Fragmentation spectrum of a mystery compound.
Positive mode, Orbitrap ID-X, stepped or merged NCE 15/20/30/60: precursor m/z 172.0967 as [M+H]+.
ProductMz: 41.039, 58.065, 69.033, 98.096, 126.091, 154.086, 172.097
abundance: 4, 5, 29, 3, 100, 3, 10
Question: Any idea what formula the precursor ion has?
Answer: C8H14NO3+
Question: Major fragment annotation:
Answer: 126.091 C7H12NO+; 69.033 C4H5O+; 58.065 C3H8N+
Question: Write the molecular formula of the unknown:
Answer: C8H13NO3
Question: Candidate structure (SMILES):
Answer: CCC(C(=O)O)N1CCCC1=O
